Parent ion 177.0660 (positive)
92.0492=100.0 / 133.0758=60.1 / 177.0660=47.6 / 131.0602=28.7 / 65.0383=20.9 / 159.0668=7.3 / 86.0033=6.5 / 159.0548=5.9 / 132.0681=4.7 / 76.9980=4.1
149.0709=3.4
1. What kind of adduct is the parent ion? [M+H]+
2. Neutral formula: C9H8N2O2
3. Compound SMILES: Cc1nc2ccc(C(=O)O)cc2[nH]1
4. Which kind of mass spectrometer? Orbitrap ID-X
5. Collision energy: NCE 45
